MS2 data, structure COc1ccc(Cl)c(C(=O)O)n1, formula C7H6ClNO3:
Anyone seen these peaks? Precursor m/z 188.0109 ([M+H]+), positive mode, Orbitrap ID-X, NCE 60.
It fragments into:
medium [5-30%]: 64.018	72.984	86.999	98.987. strong [30-100%]: 126.982.
